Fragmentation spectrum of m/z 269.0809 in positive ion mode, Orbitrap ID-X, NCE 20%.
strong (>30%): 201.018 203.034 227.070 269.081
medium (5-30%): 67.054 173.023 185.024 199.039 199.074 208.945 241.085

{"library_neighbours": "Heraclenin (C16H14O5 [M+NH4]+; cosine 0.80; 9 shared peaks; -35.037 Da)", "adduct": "[M+H-2H2O]+", "formula": "C16H16O6", "precursor_ion": "C16H13O4+", "class": "Phenylpropanoids and polyketides > Coumarins and derivatives > Furanocoumarins", "np_class": "Shikimates and Phenylpropanoids / Coumarins", "smiles": "CC(C)(O)C(O)COc1c2occc2cc2ccc(=O)oc12", "name": "Heraclenol", "main_family": "Rutaceae"}
